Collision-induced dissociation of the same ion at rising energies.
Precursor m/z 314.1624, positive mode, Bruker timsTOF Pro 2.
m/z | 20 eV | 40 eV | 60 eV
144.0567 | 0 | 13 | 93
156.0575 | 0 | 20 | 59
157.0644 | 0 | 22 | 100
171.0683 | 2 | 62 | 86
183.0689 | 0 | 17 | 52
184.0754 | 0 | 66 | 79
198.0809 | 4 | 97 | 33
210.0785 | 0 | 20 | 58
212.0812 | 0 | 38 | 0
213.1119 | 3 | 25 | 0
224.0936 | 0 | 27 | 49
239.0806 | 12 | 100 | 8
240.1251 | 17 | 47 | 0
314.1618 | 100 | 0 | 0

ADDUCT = [M+H]+
FRAGMENTS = 240.1251 C13H14N5+, 224.0936 C12H10N5+, 210.0785 C11H8N5+, 183.0689 C10H7N4+, 171.0683 C9H7N4+, 156.0575 C9H6N3+
FORMULA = C16H19N5O2
NAME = N-[4-(5-amino-4-cyano-1H-pyrazol-1-yl)phenyl]-2-ethoxybutanamide
SMILES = CCOC(CC)C(=O)Nc1ccc(-n2ncc(C#N)c2N)cc1
